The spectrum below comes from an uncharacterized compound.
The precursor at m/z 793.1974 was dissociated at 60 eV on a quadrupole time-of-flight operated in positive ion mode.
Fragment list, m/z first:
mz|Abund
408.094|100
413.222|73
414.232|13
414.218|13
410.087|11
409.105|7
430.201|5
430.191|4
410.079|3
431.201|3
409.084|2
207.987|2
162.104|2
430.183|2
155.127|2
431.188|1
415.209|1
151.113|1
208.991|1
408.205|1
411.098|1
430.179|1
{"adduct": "[2M+Na]+", "neutral_mass": "385.1031", "precursor_ion": "C36H38N10NaO2S4+", "formula": "C18H19N5OS2", "rdbe": "12", "smiles": "Cc1nc(-c2ccsc2)sc1C(=O)NC1CCCN(c2ncccn2)C1", "name": "4-methyl-N-[1-(pyrimidin-2-yl)piperidin-3-yl]-2-(thiophen-3-yl)-1,3-thiazole-5-carboxamide"}
